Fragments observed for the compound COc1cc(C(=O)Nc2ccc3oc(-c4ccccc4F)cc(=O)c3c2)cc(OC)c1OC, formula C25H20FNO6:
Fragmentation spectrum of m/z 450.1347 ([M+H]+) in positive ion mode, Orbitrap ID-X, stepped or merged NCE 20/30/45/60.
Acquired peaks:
450.134   95; 282.056   26; 240.069   10; 195.065   100; 181.049   8; 169.086   8; 167.070   6; 154.062   30; 152.047   11; 152.034   5; 139.075   9; 124.052   5
